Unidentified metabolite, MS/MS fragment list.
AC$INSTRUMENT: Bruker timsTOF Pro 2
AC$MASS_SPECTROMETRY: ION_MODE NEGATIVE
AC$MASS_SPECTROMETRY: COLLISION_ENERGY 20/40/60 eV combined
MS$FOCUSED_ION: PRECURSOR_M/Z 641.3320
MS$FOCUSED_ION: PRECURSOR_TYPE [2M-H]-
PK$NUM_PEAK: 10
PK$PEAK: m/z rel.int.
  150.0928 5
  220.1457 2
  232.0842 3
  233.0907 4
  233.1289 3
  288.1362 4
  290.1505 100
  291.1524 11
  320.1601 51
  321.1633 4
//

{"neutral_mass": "321.1689", "precursor_ion": "C32H45N6O8-", "fragments": "320.1601 C16H22N3O4-; 290.1505 C15H20N3O3-; 288.1362 C15H18N3O3-; 150.0928 C9H12NO-", "formula": "C16H23N3O4", "rdbe": "7", "groups": "amide; lactam; alcohol; pyridine; piperazine", "smiles": "C1CN(C)C(=O)C(CO)N1C(=O)c1cc(O)nc(CC(C)C)c1"}
